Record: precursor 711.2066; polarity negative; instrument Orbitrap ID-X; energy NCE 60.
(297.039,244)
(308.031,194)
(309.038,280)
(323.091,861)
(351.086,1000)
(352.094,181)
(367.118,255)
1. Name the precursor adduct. [M+Cl]-
2. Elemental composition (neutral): C33H40O15
3. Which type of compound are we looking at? Flavonoid glycosides
4. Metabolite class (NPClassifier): Shikimates and Phenylpropanoids > Flavonoids
5. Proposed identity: Icariin
6. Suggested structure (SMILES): COc1ccc(-c2oc3c(CC=C(C)C)c(OC4OC(CO)C(O)C(O)C4O)cc(O)c3c(=O)c2OC2OC(C)C(O)C(O)C2O)cc1
7. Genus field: Epimedium
